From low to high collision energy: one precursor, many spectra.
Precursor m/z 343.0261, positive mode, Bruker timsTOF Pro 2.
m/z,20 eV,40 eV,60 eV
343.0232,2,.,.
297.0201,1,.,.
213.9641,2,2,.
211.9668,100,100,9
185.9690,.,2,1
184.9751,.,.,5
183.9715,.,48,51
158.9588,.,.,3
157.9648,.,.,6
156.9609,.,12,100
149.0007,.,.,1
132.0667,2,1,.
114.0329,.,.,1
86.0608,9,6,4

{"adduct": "[M+H]+", "fragments": "211.9668 C9H4Cl2NO+, 183.9715 C8H4Cl2N+", "formula": "C14H12Cl2N2O4", "smiles": "O=C(O)C1COCCN1C(=O)c1[nH]c2ccc(Cl)cc2c1Cl", "name": "4-(3,5-dichloro-1H-indole-2-carbonyl)morpholine-3-carboxylic acid"}
